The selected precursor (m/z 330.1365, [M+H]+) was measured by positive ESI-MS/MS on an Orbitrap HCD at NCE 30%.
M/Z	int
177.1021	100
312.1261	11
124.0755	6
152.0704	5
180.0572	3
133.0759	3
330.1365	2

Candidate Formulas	C8H18ClF2N9O (+0.4 ppm), C18H20ClN3O (-0.8 ppm), C16H16FN5O2 (+1.3 ppm); 19 CHNOPSFCl formulas within 5 ppm
Formula	C18H20ClN3O
Fragments	312.1261 C18H19ClN3+, 180.0572 C10H11ClN+, 177.1021 C10H13N2O+, 133.0759 C8H9N2+
Smiles	CCc1ccnc(C(=O)N2CCNC(c3ccc(Cl)cc3)C2)c1
